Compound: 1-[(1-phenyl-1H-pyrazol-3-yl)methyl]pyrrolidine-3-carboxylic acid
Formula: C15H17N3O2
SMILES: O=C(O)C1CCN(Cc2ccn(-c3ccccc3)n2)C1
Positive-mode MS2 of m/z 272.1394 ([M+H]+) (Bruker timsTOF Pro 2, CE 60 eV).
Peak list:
medium (5-30%) at m/z 89.039, 90.046, 104.052, 128.050 [C9H6N+], 155.060 [C10H7N2+], 156.068 [C10H8N2+].
tall (>30%) at m/z 77.039 [C6H5+], 103.055, 116.050, 117.058, 130.066, 157.076 [C10H9N2+].
Collision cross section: 165.2
